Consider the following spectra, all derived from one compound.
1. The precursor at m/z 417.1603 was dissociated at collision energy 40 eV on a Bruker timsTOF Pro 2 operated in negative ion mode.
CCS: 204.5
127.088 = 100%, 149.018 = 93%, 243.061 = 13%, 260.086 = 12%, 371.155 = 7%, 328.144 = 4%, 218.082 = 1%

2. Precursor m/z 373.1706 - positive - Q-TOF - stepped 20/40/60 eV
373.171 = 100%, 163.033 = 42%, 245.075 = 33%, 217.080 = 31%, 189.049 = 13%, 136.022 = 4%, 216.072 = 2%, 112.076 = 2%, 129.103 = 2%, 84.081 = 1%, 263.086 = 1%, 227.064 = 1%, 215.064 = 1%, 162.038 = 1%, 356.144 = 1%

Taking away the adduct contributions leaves 372.1621 from 417.1603 as [M+HCOO]-, 372.1633 from 373.1706 as [M+H]+.
Question: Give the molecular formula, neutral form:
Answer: C19H24N4O2S
Question: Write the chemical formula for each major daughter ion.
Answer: from the [M+H]+ precursor, 245.075 C13H13N2OS+; 217.080 C12H13N2S+; 189.049 C10H9N2S+; 163.033 C8H7N2S+; 136.022 C7H6NS+
Question: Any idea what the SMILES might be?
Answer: NC(=O)C1CCCN(C(=O)C2CCN(c3nc4ccccc4s3)CC2)C1
